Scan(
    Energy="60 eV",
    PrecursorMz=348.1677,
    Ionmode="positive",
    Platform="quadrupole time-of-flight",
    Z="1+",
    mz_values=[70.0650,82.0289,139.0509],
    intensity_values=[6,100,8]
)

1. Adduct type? [M+H]+
2. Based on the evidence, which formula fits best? C16H21N5O4
3. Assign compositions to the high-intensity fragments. 139.0509 C6H7N2O2+; 82.0289 C4H4NO+; 70.0650 C4H8N+
4. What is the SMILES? CC(C)c1nc(C2CCCN2C(=O)Cn2ccc(=O)n(C)c2=O)no1
